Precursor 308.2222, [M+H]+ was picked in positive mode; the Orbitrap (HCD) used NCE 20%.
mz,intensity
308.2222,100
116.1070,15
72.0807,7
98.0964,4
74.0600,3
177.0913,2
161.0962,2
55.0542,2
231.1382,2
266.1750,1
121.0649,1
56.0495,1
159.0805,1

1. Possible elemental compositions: C18H29NO3 (+0.6 ppm), C11H29N7OS (-1.6 ppm), C15H30FNO4 (-3.1 ppm), C12H30N5O2P (+3.9 ppm); 6 CHNOPSFCl formulas within 5 ppm
2. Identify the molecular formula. C18H29NO3
3. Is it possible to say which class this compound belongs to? Phenols / Tyrosols and derivatives
4. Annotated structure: CC(C)NCC(O)COc1ccc(CCOCC2CC2)cc1
5. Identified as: Levobetaxolol
